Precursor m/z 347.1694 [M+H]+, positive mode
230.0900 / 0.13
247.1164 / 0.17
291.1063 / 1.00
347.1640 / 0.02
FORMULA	C15H21F3N4O2
PRECURSOR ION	C15H22F3N4O2+
GROUPS	carbamate, piperidine, pyrimidine, trifluoromethyl
SMILES	C1CC(NC(=O)OC(C)(C)C)CCN1c1cc(C(F)(F)F)ncn1
INSTRUMENT	Orbitrap ID-X
COLLISION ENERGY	30% (normalized)
